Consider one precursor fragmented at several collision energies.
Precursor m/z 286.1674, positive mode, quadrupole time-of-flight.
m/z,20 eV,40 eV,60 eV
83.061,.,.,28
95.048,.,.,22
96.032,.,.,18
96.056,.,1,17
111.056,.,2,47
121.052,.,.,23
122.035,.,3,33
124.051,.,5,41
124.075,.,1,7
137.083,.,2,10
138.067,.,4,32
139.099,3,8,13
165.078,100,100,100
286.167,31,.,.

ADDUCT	[M+H]+
FRAGMENTS	165.078 C7H9N4O+; 139.099 C6H11N4+; 124.051 C5H6N3O+; 122.035 C5H4N3O+; 121.052 C5H5N4+; 96.056 C4H6N3+
FORMULA	C15H19N5O
SMILES	CN(C)c1ncncc1NC(=O)NC(C)c1ccccc1
